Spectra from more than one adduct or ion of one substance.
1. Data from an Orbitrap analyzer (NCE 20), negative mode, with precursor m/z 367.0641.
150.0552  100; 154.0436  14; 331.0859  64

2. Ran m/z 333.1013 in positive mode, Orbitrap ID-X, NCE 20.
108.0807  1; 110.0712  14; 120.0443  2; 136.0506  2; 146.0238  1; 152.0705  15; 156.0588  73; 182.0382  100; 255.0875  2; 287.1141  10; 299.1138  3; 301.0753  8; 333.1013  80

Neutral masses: 332.0947 from 367.0641 as [M+Cl]-, 332.0940 from 333.1013 as [M+H]+.
formula: C15H16N4O3S
fragments: from the [M+Cl]- precursor, 331.0859 C15H15N4O3S-
smiles: COC(=O)c1ccc(NC(=O)Nc2c3c(nn2C)CSC3)cc1
